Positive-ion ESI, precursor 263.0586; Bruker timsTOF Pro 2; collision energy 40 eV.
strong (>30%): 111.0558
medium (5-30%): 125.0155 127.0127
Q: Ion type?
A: [M+H]+
Q: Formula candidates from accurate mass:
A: C13H11ClN2O2 (+1.6 ppm), C11H16ClO3P (-4.7 ppm), C7H13ClF2N2O4 (-7.1 ppm); 39 CHNOPSFCl formulas within 10 ppm
Q: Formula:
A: C13H11ClN2O2
Q: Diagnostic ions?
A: 125.0155 = chlorobenzyl
Q: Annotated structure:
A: c1cncc(NC(=O)Cc2ccc(Cl)cc2)c1O
